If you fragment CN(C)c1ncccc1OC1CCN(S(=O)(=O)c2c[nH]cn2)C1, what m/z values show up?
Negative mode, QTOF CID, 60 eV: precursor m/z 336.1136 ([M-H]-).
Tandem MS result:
65.0150 44 C3HN2-
66.0230 190 C3H2N2-
67.0315 34 C3H3N2-
82.0178 765
93.0457 162 C5H5N2-
107.0648 26
122.0500 382
129.9843 213
137.0726 999 C7H9N2O-
198.0330 42 C7H8N3O2S-
